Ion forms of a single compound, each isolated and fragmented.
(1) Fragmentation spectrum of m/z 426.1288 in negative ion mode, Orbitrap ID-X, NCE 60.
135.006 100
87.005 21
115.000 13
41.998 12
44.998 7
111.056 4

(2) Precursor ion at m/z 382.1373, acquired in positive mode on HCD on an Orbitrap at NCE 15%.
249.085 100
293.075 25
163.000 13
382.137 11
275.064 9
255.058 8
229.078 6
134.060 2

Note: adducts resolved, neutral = 381.1306 from 426.1288 as [M+HCOO]-, 381.1300 from 382.1373 as [M+H]+.
Assigned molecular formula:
C18H18F3N3O3
List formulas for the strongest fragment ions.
from the [M+H]+ precursor, 275.064 C11H10F3N2O3+, 255.058 C11H9F2N2O3+, 249.085 C10H12F3N2O2+, 229.078 C10H11F2N2O2+, 163.000 C6H2F3O2+
Which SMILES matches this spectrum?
o1ccc(C(=O)N2CCN(C(=O)Nc3ccc(C)cc3)CC2)c1C(F)(F)F
